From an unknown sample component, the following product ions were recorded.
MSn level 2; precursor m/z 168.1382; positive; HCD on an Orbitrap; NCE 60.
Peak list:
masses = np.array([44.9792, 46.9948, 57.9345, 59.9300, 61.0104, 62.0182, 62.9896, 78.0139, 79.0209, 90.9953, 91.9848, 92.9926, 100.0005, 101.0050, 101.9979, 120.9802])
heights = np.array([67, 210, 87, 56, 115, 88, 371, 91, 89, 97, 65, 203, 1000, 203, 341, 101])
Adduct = [M+H-H2O]+
Formula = C10H19NO2
Smiles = CC(C)CN1CCC(C(=O)O)CC1
